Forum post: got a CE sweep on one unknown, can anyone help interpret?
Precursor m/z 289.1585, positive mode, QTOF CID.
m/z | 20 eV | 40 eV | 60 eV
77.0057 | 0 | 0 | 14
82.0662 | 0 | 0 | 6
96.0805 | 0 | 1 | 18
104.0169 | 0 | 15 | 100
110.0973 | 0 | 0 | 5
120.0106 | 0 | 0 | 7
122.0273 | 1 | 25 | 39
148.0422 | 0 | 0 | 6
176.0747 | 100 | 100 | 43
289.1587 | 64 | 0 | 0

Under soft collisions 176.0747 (C7H14NO2S+) leads; under hard collisions 104.0169 (C3H6NOS+) leads.
Question: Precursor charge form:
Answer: [M+H]+
Question: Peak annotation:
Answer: 176.0747 C7H14NO2S+, 122.0273 C3H8NO2S+, 104.0169 C3H6NOS+, 96.0805 C6H10N+, 77.0057 C2H5OS+
Question: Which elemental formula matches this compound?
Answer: C13H24N2O3S
Question: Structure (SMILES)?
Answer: CC1CCS(=O)(=O)CCN1CC(=O)NCC1CCC1
